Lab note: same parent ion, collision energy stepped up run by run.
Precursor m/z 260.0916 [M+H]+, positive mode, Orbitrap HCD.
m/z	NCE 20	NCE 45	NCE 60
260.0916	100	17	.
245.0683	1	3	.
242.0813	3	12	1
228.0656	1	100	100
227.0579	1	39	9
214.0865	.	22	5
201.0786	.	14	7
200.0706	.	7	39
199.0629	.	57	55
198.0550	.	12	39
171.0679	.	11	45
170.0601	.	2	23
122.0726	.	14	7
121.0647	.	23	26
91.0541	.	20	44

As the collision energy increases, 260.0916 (C14H14NO4+) gives way to 228.0656 (C13H10NO3+) as the dominant ion.
- Annotate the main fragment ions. 242.0813 C14H12NO3+; 228.0656 C13H10NO3+; 227.0579 C13H9NO3+; 214.0865 C13H12NO2+; 201.0786 C12H11NO2+; 200.0706 C12H10NO2+; 199.0629 C12H9NO2+; 198.0550 C12H8NO2+
- Suggest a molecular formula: C14H13NO4
- In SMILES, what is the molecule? COc1ccc(C)cc1-n1cc(C(=O)O)ccc1=O
